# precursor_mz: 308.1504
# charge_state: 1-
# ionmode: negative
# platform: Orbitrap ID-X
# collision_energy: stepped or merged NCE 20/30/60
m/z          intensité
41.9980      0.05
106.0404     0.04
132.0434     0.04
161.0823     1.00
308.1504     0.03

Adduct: [M-H]-
Formula: C17H19N5O
Precursor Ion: C17H18N5O-
Diagnostic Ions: 41.9980 = cyanate
Groups: urea, benzene ring, pyridine
Smiles: CCc1nc2c(NC(=O)NCCc3ccccc3)cccn2n1
Name: 3-{2-ETHYL-[1,2,4]TRIAZOLO[1,5-A]PYRIDIN-8-YL}-1-(2-PHENYLETHYL)UREA
